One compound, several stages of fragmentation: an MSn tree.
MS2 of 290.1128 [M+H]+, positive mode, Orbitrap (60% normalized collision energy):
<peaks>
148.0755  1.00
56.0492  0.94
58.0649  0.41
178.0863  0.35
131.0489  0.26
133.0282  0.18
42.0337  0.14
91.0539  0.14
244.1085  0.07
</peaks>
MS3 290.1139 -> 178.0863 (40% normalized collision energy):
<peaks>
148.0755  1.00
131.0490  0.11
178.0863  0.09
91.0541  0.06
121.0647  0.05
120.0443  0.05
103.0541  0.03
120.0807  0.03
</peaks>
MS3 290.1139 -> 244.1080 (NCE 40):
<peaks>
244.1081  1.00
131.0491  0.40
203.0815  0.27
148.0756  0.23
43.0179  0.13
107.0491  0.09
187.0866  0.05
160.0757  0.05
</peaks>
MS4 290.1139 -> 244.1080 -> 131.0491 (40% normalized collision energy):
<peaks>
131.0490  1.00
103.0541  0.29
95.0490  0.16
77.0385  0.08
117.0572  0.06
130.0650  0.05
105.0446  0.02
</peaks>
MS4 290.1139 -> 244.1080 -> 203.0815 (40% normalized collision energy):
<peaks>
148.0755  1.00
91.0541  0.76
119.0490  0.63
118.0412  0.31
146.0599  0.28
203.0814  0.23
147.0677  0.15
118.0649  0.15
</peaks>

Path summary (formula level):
C14H16N3O4+ -(C4H4N2O2)-> C10H12NO2+
C14H16N3O4+ -(CH2O2)-> C13H14N3O2+ -(C4H7N3O)-> C9H7O+
C14H16N3O4+ -(CH2O2)-> C13H14N3O2+ -(C2H3N)-> C11H11N2O2+
- Molecular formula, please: C14H15N3O4
- Structure, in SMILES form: Cc1nc(CN2CCOc3ccccc3C2C(=O)O)no1
